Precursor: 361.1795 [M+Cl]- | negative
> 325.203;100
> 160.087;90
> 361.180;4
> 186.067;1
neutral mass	326.2107
candidate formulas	C19H34S2 (-0.3 ppm), C19H26N4O (-1.7 ppm), C16H32F2O2S (+3.0 ppm); 11 CHNOPSFCl formulas within 5 ppm
formula	C19H26N4O
fragments	325.203 C19H25N4O-, 160.087 C9H10N3-
rdbe	9
smiles	CC(NC(=O)NC1CCC2CCCC2C1)c1nc2ccccc2[nH]1
instrument	Orbitrap ID-X
collision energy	NCE 20%
